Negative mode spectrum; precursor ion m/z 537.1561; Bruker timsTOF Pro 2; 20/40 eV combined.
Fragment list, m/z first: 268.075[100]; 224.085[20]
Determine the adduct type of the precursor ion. [2M-H]-. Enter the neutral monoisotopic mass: 269.0819. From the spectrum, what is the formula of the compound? C13H16ClNO3. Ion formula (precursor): C26H31Cl2N2O6-. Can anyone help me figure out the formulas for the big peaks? 268.075 C13H15ClNO3-, 224.085 C12H15ClNO-. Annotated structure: CC(C)(C)C(=O)NCc1ccc(Cl)c(C(=O)O)c1.
